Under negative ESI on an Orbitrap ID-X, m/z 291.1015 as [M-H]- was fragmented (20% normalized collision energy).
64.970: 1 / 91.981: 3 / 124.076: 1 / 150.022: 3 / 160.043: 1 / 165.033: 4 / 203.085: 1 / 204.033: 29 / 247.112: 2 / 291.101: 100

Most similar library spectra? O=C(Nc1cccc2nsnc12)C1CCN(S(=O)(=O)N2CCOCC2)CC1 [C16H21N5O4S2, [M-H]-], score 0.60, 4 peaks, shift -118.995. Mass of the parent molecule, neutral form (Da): 292.1093. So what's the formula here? C11H20N2O5S. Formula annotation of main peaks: 204.033 C7H10NO4S-; 165.033 C4H9N2O3S-. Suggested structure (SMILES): O=C(O)CCC1CCN(S(=O)(=O)N2CCOCC2)C1.
